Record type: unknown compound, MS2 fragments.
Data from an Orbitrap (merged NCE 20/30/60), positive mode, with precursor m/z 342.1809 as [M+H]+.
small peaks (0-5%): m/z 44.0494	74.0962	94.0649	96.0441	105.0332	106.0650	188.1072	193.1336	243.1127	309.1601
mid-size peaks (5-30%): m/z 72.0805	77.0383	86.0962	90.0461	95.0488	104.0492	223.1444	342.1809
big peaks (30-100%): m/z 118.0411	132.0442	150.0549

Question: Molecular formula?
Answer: C19H23N3O3
Question: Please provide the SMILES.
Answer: CCCCN(Cc1ccc(C(=O)NO)cc1)C(=O)Nc1ccccc1
Question: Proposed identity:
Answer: Nexturastat A
